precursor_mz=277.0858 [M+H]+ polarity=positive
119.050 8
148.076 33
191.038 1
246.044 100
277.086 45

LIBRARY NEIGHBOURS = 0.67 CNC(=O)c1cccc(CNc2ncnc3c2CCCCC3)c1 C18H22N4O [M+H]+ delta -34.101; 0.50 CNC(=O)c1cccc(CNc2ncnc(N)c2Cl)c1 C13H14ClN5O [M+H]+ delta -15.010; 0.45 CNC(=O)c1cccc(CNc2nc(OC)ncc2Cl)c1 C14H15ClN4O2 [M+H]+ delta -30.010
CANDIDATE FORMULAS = C5H15Cl2FN8 (+1.6 ppm), C13H13ClN4O (+2.7 ppm), C10H16F4O2S (-7.9 ppm); 43 CHNOPSFCl formulas within 10 ppm
FORMULA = C13H13ClN4O
SMILES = CNC(=O)c1cccc(CNc2ncncc2Cl)c1
NAME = 3-{[(5-chloropyrimidin-4-yl)amino]methyl}-N-methylbenzamide
INSTRUMENT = Bruker timsTOF Pro 2
COLLISION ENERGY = 20 eV
CCS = 167.0
